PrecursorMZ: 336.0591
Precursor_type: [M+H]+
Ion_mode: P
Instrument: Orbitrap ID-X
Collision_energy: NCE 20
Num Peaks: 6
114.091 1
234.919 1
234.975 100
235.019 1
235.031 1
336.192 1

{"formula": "C16H18BrNO2", "precursor_ion": "C16H19BrNO2+", "fragments": "234.975 C11H8BrO+", "smiles": "Brc1ccc(-c2ccc(CNCC3CCCO3)o2)cc1"}
